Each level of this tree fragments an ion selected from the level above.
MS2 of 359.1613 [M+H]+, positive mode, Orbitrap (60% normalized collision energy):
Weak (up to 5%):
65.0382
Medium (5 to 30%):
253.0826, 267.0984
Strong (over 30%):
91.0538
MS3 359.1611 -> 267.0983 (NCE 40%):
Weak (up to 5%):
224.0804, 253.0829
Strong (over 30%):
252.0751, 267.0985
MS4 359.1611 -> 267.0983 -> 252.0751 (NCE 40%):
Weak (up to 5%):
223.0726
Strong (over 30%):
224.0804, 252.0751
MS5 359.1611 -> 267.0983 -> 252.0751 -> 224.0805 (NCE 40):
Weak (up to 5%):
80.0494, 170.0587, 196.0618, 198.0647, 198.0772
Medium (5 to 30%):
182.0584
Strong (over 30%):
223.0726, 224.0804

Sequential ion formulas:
C20H19N6O+ -(C7H8)-> C13H11N6O+ -(CH3)-> C12H8N6O+ -(CO)-> C11H8N6+
{"formula": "C20H18N6O", "smiles": "COc1ccc(Nc2nc(NCc3ccccc3)c3nccnc3n2)cc1"}
